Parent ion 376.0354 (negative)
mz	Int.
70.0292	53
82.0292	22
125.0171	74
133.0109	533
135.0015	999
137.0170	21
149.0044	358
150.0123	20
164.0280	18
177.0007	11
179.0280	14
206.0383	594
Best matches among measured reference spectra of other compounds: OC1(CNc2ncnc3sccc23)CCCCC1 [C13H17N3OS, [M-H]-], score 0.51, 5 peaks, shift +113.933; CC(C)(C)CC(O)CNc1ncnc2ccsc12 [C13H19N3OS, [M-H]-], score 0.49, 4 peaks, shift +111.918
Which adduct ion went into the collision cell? [M+Cl]-
Exact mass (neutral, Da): 341.0657
What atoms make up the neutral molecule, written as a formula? C17H15N3OS2
Note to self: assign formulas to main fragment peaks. 70.0292 C3H4NO-
Suggested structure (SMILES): CC(O)(CNc1nc2cnccc2s1)c1cc2ccccc2s1
Which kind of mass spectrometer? Orbitrap ID-X
CE: NCE 60%
